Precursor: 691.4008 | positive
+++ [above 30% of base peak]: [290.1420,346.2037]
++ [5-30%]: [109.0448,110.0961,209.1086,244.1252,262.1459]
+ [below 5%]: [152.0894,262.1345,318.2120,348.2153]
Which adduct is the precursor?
[2M+H]+
Which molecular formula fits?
C18H24FN5O
What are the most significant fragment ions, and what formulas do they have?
346.2037 C18H25FN5O+; 262.1459 C13H17FN5+; 109.0448 C7H6F+
functional_groups:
lactam, tertiary amine, benzene ring, piperazine, aryl fluoride
What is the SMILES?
CC(C)(C)n1cc(CN2CCN(Cc3cccc(F)c3)C(=O)C2)nn1
Instrument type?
Bruker timsTOF Pro 2
Collision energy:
20/40/60 eV combined
CCS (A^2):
249.3
